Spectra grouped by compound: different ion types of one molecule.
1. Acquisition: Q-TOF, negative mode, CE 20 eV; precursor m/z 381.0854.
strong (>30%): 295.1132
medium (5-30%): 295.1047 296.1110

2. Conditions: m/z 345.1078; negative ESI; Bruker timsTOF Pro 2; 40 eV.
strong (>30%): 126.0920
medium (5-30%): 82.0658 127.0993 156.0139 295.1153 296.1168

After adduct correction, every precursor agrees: 346.1160 from 381.0854 as [M+Cl]-; 346.1151 from 345.1078 as [M-H]-.
{"formula": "C15H20F2N2O3S", "fragments": "from the [M-H]- precursor, 127.0993 C7H13NO-; 126.0920 C7H12NO-; 82.0658 C5H8N-", "smiles": "O=C(CCNc1ccccc1S(=O)(=O)C(F)F)NC1CCCC1"}
